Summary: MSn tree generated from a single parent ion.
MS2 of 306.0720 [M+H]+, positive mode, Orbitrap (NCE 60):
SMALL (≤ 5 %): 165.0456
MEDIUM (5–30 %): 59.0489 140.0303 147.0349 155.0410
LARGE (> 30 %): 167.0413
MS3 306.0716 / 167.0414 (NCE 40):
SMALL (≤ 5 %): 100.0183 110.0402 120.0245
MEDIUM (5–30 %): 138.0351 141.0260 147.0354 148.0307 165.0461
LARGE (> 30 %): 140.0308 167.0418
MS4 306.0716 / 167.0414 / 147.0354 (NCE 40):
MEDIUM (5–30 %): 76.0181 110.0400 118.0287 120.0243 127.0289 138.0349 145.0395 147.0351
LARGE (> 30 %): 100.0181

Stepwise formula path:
C11H14F2N3O3S+, minus C3H9NO3S gives C8H5F2N2+, minus FH gives C8H4FN2+
Neutral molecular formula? C11H13F2N3O3S. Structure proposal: COCCS(=O)(=O)NCc1nc2c(F)c(F)ccc2[nH]1.
